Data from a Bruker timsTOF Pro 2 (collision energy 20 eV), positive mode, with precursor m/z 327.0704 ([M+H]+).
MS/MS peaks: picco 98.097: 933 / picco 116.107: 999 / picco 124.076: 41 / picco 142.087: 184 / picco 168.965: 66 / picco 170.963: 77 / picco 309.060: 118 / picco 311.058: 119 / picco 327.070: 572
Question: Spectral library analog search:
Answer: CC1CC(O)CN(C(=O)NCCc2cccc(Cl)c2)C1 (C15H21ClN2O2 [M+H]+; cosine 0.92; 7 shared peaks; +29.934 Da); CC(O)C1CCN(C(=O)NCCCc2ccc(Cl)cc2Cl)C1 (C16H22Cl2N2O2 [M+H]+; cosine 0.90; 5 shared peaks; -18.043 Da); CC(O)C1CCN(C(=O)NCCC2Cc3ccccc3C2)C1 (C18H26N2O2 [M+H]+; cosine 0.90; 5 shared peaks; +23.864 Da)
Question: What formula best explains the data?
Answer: C14H19BrN2O2
Question: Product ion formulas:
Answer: 142.087 C7H12NO2+; 116.107 C6H14NO+; 98.097 C6H12N+
Question: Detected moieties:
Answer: alcohol, urea, benzene ring, piperidine, aryl bromide
Question: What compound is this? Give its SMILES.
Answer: c1(CNC(=O)N2CCC(C)C(O)C2)ccc(Br)cc1
Question: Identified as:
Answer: N-[(4-bromophenyl)methyl]-3-hydroxy-4-methylpiperidine-1-carboxamide
